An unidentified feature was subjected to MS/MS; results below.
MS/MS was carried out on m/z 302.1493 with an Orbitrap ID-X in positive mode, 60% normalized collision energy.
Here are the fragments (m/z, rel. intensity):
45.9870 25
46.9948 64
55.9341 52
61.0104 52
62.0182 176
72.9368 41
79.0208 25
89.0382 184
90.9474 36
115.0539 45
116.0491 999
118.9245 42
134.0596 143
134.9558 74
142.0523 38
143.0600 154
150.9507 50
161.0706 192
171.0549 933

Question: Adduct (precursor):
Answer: [M+H]+
Question: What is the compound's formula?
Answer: C16H19N3O3
Question: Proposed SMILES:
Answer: n1cc(-c2ccc(C(=O)N3CC(CO)OCC3C)cc2)c[nH]1
